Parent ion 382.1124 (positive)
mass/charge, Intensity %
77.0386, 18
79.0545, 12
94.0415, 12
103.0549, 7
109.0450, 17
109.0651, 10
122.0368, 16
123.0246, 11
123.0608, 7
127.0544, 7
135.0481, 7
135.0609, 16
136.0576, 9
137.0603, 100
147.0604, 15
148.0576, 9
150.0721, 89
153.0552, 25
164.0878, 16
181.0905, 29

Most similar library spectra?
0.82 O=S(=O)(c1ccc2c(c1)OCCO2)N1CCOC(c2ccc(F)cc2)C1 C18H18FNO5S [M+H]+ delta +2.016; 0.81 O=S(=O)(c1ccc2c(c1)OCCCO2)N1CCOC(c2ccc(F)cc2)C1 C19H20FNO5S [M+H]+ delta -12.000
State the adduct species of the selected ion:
[M+H]+
Which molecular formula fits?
C18H20FNO5S
Elemental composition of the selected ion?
C18H21FNO5S+
Functional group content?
methoxy; sulfonamide; benzene ring; morpholine; aryl fluoride
Inferred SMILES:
COc1ccc(S(=O)(=O)N2CCOC(c3ccc(F)cc3)C2)cc1OC
Which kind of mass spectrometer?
Bruker timsTOF Pro 2
Energy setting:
40 eV
CCS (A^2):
188.2
